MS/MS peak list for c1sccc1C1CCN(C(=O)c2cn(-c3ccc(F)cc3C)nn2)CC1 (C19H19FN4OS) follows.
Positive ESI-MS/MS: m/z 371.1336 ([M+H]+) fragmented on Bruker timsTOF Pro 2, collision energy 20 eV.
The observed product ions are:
{97.011 <202>, 123.026 <20> (C7H7S+), 151.058 <55> (C9H11S+), 166.032 <404> (C8H8NOS+), 166.069 <789> (C9H12NS+), 168.084 <100> (C9H14NS+), 176.051 <178>, 178.067 <1000>, 194.063 <70> (C10H12NOS+), 315.133 <63>, 343.128 <141>, 371.134 <114> (C19H20FN4OS+)}
